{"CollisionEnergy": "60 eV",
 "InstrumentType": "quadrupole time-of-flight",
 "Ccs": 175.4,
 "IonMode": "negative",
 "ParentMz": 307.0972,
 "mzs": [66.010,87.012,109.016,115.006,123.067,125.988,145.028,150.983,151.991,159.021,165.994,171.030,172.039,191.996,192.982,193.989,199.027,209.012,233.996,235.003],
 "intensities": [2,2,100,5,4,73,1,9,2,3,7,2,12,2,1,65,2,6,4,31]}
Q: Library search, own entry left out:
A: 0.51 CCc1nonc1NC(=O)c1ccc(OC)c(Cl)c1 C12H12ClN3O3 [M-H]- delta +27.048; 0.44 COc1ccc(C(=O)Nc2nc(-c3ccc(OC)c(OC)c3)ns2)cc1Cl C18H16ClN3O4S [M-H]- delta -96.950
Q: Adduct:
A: [M-H]-
Q: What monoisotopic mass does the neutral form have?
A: 308.1040
Q: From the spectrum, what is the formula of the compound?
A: C14H17ClN4O2
Q: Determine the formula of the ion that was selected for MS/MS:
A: C14H16ClN4O2-
Q: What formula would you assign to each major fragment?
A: 235.003 C9H4ClN4O2-, 233.996 C9H3ClN4O2-, 123.067 C5H7N4-, 109.016 C3HN4O-
Q: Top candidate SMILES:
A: c1(C(=O)Nc2ncnn2C(C)(C)C)ccc(Cl)c(OC)c1
